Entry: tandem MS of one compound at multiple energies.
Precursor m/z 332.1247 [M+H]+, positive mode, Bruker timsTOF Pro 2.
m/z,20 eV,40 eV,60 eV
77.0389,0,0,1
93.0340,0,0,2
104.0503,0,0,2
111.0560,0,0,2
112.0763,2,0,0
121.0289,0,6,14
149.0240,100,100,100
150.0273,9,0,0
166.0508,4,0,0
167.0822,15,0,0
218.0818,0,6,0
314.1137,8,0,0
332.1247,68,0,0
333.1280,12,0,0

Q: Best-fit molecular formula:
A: C16H17N3O5
Q: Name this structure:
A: N-[(3S,4S)-4-[(1-methyl-1H-pyrazol-4-yl)oxy]oxolan-3-yl]-1,3-dioxaindane-4-carboxamide
Q: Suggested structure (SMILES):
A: Cn1cc(OC2COCC2NC(=O)c2cccc3c2OCO3)cn1
